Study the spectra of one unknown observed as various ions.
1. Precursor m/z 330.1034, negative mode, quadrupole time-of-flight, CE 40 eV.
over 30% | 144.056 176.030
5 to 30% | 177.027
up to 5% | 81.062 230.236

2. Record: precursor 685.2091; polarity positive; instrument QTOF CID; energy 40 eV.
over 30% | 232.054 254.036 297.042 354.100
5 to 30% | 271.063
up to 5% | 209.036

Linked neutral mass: 331.1107 from 330.1034 as [M-H]-, 331.1099 from 685.2091 as [2M+Na]+
FORMULA	C15H17N5O2S
FRAGMENTS	from the [2M+Na]+ precursor, 297.042 C12H10N4NaO2S+; 271.063 C11H12N4NaOS+; 254.036 C11H9N3NaOS+; 232.054 C11H10N3OS+
SMILES	CC(Sc1nncn1-c1ccccc1)C(=O)NC(=O)NC1CC1
NAME	3-cyclopropyl-1-{2-[(4-phenyl-4H-1,2,4-triazol-3-yl)sulfanyl]propanoyl}urea
